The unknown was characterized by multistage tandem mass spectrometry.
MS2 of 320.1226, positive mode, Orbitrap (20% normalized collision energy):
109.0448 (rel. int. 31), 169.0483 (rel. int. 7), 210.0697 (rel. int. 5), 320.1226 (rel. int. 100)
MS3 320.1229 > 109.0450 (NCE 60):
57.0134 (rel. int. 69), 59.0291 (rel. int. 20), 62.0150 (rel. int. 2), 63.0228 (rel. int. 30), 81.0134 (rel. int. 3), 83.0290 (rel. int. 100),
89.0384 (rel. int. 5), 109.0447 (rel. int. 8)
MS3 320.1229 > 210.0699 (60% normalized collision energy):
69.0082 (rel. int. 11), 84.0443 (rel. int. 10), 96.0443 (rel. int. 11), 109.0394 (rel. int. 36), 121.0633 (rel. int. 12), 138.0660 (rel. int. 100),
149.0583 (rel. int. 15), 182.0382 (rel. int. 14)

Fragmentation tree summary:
C16H19FN3OS+ -(C9H13N3OS)-> C7H6F+
C16H19FN3OS+ -(C7H7F)-> C9H12N3OS+
ADDUCT	[M+H]+
FORMULA	C16H18FN3OS
SMILES	Cc1cc(=O)n(Cc2cccc(F)c2)c(N2CCSCC2)n1
